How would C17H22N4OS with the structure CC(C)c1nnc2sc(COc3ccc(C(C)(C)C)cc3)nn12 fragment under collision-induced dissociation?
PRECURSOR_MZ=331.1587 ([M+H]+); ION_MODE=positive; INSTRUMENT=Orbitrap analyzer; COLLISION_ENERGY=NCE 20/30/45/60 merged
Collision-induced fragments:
strong (>30%): 155.0509 182.0619 331.1588
medium (5-30%): 57.0698 70.0650 127.0197 140.0276 142.0431 167.0385
weak (<5%): 85.9932 112.0869 275.0963
